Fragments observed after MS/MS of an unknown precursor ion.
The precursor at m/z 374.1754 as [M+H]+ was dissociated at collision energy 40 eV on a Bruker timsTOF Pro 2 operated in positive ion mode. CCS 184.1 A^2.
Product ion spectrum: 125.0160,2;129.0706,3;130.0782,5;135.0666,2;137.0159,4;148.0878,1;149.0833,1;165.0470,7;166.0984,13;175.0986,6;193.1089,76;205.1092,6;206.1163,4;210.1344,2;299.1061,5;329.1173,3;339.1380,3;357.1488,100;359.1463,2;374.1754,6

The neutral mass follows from [M+H]+ as 374.1754 - 1.0073 = 373.1681 Da.
Within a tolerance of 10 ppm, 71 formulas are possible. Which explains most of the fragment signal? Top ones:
C14H21F2N7O3 +2.0 ppm, 92%
C19H24ClN5O +3.2 ppm, 92%
C18H24N5O2P +3.6 ppm, 95%
Equal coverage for C19H24ClN5O and C18H24N5O2P in the MS/MS; the formula we report is C19H24ClN5O (+3.2 ppm, RDBE 10).
Consistent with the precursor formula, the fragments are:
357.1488 C19H22ClN4O+, loss of ammonia (H3N)
299.1061 C16H16ClN4+, loss of C3H9NO
205.1092 C10H13N4O+, loss of C9H12ClN
193.1089 C9H13N4O+, loss of C10H12ClN
175.0986 C9H11N4+, loss of C10H14ClNO
165.0470 C10H10Cl+, loss of C9H15N5O
130.0782 C10H10+, loss of C9H15ClN5O
Fragment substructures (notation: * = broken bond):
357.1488 *CC1CC(O)CN1c1cc(NCC2(c3cccc(Cl)c3)CC2)ncn1
205.1092 *CNc1cc(N2CC(O)CC2C*)ncn1
193.1089 *c1cc(N2CC(O)CC2CN)ncn1
175.0986 *c1cc(N2CC(*)CC2CN)ncn1
Confirmed: c1cc(Cl)cc(C2(CNc3cc(N4CC(O)CC4CN)ncn3)CC2)c1 (C19H24ClN5O).
